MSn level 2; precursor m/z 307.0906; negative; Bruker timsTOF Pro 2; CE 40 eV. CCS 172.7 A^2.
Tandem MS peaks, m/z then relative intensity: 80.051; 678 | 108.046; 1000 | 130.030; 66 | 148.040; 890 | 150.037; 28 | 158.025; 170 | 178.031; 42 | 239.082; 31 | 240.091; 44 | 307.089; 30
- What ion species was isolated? [M-H]-
- What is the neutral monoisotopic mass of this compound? 308.0972
- Which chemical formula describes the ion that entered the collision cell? C15H13F2N2O3-
- Label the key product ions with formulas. 240.091 C14H12N2O2-, 178.031 C9H5FNO2-, 158.025 C9H4NO2-, 148.040 C8H6NO2-, 130.030 C8H4NO-
- The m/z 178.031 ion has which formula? C9H5FNO2-
- Name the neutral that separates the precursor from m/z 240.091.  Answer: CHF2O
- What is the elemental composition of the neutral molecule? C15H14F2N2O3
- Double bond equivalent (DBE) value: 9
- List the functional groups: amide; benzene ring; pyridine
- Suggested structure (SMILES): Cc1ccc(NC(=O)c2ccn(C)c(=O)c2)cc1OC(F)F
